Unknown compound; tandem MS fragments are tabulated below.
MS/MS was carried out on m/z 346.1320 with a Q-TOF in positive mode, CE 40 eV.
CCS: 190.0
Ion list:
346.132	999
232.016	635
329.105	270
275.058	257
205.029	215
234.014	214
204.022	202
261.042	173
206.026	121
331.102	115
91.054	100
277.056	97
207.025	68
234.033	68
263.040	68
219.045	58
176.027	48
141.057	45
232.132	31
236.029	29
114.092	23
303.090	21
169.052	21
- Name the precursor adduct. [M+H]+
- Annotated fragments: 329.105 C18H18ClN2O2+, 275.058 C14H12ClN2O2+, 232.016 C12H7ClNO2+
- Deduce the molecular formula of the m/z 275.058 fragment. C14H12ClN2O2+
- Neutral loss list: H3N (ammonia) to 329.105
- What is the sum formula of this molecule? C18H20ClN3O2
- Detected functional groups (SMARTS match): amide; secondary amine; benzene ring; pyridine; piperazine; aryl chloride
- What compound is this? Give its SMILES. CC1(C)CN(C(=O)c2ccc(Oc3ccncc3)c(Cl)c2)CCN1
